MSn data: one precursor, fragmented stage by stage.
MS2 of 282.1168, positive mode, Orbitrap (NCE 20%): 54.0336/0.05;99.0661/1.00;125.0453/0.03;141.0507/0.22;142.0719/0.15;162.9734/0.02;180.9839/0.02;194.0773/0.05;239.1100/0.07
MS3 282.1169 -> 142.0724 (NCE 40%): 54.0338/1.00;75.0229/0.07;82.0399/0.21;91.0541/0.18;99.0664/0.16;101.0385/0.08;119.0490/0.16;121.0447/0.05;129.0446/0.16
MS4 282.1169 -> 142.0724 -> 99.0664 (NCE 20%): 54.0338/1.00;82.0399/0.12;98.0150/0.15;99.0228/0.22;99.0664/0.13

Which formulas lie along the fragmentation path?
C12H14F2N5O+ -(C8H6F2)-> C4H8N5O+ -(CHNO)-> C3H7N4+
{"adduct": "[M+H]+", "formula": "C12H13F2N5O", "smiles": "CC(c1ccc(F)c(F)c1)n1cc(CNC(N)=O)nn1"}
